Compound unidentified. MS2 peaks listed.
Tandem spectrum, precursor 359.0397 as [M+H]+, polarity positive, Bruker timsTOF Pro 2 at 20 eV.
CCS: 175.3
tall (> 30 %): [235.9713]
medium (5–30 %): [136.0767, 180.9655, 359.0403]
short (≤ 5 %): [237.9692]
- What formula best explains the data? C17H15BrN2O2
- Substructures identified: methoxy, aniline nitrogen, benzene ring, aryl bromide
- Compound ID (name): N-{[5-(2-bromophenyl)-1,3-oxazol-2-yl]methyl}-2-methoxyaniline
- Report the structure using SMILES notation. COc1ccccc1NCc1ncc(-c2ccccc2Br)o1
